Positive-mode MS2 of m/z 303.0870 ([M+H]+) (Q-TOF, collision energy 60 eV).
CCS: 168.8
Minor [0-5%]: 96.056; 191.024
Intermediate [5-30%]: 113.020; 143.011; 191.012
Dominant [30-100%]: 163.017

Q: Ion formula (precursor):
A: C12H11F4N4O+
Q: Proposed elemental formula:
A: C12H10F4N4O
Q: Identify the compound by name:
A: 4-fluoro-N-[(5-methyl-1H-1,2,4-triazol-3-yl)methyl]-3-(trifluoromethyl)benzamide
Q: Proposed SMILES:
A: Cc1nc(CNC(=O)c2ccc(F)c(C(F)(F)F)c2)n[nH]1
